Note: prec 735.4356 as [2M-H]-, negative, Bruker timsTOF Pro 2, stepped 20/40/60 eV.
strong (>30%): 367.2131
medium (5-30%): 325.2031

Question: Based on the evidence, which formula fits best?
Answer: C21H28N4O2
Question: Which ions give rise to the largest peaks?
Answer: 367.2131 C21H27N4O2-; 325.2031 C19H25N4O-
Question: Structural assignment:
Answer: CC(=O)N1CCC(C(=O)Nc2cc(C(C)(C)C)nn2-c2cccc(C)c2)C1
